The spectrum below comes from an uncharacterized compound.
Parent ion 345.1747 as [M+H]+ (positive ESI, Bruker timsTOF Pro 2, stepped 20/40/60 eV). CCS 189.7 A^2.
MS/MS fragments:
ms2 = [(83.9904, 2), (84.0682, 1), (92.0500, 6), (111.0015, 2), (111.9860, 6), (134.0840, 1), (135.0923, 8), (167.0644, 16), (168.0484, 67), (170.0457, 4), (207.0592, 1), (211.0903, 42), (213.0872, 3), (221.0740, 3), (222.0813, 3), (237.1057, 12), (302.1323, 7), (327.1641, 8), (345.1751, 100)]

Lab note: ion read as [M+H]+, so M = 345.1747 - 1.0073 = 344.1674 Da.
Against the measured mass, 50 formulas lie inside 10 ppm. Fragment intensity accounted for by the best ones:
C18H24N4OS +1.0 ppm, 99%
C15H25FN4O2S -2.3 ppm, 98%
C16H26FN2O3P +2.7 ppm, 95%
C16H29N2O2PS -3.8 ppm, 98%
Going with C18H24N4OS here - most fragments fit it, +1.0 ppm off, RDBE 9.
Fragment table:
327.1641 C18H23N4S+, loss of water (H2O)
237.1057 C12H17N2OS+, loss of C6H8N2
211.0903 C10H15N2OS+, loss of C8H10N2
168.0484 C8H10NOS+, loss of C10H15N3
167.0644 C8H11N2S+, loss of C10H14N2O
Spectrum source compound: CC(C)(C)c1nc(C(=O)N2CCN(Cc3ccccn3)CC2)cs1, C18H24N4OS.
